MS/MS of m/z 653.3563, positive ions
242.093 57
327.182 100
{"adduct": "[2M+H]+", "neutral_mass": "326.1743", "formula": "C18H22N4O2", "smiles": "Cc1ccc(NC(=O)c2cn[nH]c2C)cc1C(=O)N1CCCCC1", "name": "5-methyl-N-[4-methyl-3-(piperidine-1-carbonyl)phenyl]-1H-pyrazole-4-carboxamide", "instrument": "Bruker timsTOF Pro 2", "collision_energy": "40 eV", "ccs": "248.2"}
